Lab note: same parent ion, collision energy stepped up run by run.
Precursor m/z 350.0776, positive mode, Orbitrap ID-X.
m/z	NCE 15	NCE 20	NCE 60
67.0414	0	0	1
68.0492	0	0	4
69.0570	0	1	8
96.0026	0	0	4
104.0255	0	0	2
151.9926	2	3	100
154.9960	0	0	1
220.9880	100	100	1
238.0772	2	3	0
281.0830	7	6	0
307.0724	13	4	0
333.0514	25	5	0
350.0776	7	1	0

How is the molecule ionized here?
[M+H]+
Assign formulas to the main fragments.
333.0514 C13H12F3N2O3S+, 307.0724 C12H14F3N2O2S+, 220.9880 C8H4F3O2S+
Formula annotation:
C13H14F3N3O3S
Structural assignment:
NC(=O)NC1CCN(C(=O)c2ccccc2[S+]([O-])C(F)(F)F)C1
